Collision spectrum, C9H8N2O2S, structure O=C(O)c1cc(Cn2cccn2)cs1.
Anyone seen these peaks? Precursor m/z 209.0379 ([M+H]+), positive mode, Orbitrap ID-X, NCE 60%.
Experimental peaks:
strong (>30%): 53.038 97.010 [C5H5S+] 141.000 [C6H5O2S+]
medium (5-30%): 44.979 68.979 94.995 [C5H3S+] 98.027 122.990 [C6H3OS+]
weak (<5%): 70.995 77.002 85.010 [C4H5S+]
